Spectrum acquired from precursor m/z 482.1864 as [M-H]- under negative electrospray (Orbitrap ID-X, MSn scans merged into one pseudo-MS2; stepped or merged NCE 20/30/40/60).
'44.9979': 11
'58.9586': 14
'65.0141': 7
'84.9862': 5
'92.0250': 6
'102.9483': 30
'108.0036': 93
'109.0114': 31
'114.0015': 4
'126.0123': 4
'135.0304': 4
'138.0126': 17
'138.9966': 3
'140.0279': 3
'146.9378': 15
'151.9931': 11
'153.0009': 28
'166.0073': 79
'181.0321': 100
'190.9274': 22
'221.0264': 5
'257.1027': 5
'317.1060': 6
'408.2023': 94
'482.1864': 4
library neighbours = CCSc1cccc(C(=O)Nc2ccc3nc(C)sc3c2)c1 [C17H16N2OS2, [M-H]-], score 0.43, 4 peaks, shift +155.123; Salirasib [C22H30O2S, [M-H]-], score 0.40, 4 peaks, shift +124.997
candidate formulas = C24H29N5O4S (-0.7 ppm), C23H37Cl2F2NOS (-0.9 ppm), C16H34Cl2F3N7S (+2.3 ppm), C18H34ClN5O6S (+3.8 ppm); 125 CHNOPSFCl formulas within 5 ppm
formula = C24H29N5O4S
fragments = 166.0073 C6H4N3OS-, 138.0126 C5H4N3S-, 44.9979 CHO2-
class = Benzoic acids and derivatives
name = ETHYL 4-[2-({6-[4-(CYCLOPROPYLCARBAMOYL)PIPERIDIN-1-YL]PYRIMIDIN-4-YL}SULFANYL)ACETAMIDO]BENZOATE
smiles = CCOC(=O)c1ccc(NC(=O)CSc2cc(N3CCC(C(=O)NC4CC4)CC3)ncn2)cc1
